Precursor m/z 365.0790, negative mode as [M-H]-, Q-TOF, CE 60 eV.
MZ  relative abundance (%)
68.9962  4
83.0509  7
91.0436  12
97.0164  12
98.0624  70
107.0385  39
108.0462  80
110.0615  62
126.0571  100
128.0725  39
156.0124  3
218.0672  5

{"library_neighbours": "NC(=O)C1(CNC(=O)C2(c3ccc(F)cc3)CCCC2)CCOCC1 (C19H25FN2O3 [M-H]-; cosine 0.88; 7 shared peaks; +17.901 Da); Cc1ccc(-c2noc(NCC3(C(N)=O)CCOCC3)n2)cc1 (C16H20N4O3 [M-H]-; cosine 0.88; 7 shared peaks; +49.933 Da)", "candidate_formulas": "C14H17F3N2O4S (+0.4 ppm), C11H25Cl2N2O5P (-4.2 ppm), C12H19N2O9P (+9.5 ppm), C17H13F3N2O4 (+9.7 ppm); 147 CHNOPSFCl formulas within 10 ppm", "formula": "C14H17F3N2O4S", "smiles": "NC(=O)C1(CNc2ccccc2S(=O)(=O)C(F)(F)F)CCOCC1", "name": "4-{[(2-trifluoromethanesulfonylphenyl)amino]methyl}oxane-4-carboxamide"}
